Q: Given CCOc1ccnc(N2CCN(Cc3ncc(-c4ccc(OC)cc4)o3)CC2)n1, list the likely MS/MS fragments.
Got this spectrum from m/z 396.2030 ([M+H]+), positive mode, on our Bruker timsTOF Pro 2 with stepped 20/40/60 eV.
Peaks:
over 30% | 188.071,133.066
5 to 30% | 396.203,164.083,135.045
up to 5% | 221.140,118.042,138.067
CCS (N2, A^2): 204.4
